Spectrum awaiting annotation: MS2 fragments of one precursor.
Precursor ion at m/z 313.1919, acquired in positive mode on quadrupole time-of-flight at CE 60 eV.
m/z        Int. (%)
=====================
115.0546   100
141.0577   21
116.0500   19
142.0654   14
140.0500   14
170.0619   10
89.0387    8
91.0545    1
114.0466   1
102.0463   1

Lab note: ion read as [M+H]+, so M = 313.1919 - 1.0073 = 312.1846 Da.
25 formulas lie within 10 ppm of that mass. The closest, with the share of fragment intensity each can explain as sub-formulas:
C19H24N2O2 +2.7 ppm, 94%
C12H21FN8O +7.6 ppm, 80%
C14H22F2N6 -8.9 ppm, 80%
Of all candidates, C19H24N2O2 explains the product ions best (+2.7 ppm, RDBE 9).
The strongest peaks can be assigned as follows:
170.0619 C11H8NO+, loss of C8H17NO
142.0654 C10H8N+, loss of C9H17NO2
141.0577 C10H7N+, loss of C9H18NO2
140.0500 C10H6N+, loss of C9H19NO2
116.0500 C8H6N+, loss of C11H19NO2
115.0546 C9H7+, loss of C10H18N2O2
89.0387 C7H5+, loss of C12H20N2O2
Proposed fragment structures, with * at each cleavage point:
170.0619 *C(=O)c1ccc(C2(C#N)CC2)cc1
142.0654 *c1ccc(C2(C#N)CC2)cc1
141.0577 *c1ccc(C2(C#N)CC2)cc1
140.0500 *c1ccc(C2(C#N)CC2)cc1
Confirmed: CC(C)C1(CO)CCN(C(=O)c2ccc(C3(C#N)CC3)cc2)C1 (C19H24N2O2).
